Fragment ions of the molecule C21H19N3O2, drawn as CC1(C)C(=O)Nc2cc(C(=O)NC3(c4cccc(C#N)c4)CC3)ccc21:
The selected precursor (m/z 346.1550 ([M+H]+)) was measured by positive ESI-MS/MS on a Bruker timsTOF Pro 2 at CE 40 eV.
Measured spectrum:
(117.0580) 8 "C8H7N+"; (132.0820) 11 "C9H10N+"; (145.0529) 9 "C9H7NO+"; (160.0764) 78 "C10H10NO+"; (173.0478) 9 "C10H7NO2+"; (188.0712) 100 "C11H10NO2+"
CCS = 195.8
